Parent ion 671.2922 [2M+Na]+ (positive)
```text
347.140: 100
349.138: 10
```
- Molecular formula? C16H24N2O3S
- Which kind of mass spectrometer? Bruker timsTOF Pro 2
- CE: 40 eV
- Collision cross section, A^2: 269.1
